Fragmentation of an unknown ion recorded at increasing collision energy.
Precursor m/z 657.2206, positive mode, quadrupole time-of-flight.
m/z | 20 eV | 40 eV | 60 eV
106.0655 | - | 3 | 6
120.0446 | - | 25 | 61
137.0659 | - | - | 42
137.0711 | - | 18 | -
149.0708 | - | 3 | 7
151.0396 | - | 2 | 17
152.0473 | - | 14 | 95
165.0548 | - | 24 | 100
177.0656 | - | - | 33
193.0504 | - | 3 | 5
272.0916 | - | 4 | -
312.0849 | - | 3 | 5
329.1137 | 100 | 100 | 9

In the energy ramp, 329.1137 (C17H17N2O5+) starts as the base peak and 165.0548 (C9H9O3+) ends as it.
{"adduct": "[2M+H]+", "fragments": "329.1137 C17H17N2O5+, 177.0656 C9H9N2O2+, 165.0548 C9H9O3+, 151.0396 C8H7O3+, 137.0711 C7H9N2O+, 120.0446 C7H6NO+", "formula": "C17H16N2O5", "smiles": "NC(=O)c1ccc(NC(=O)COc2ccc3c(c2)OCCO3)cc1"}
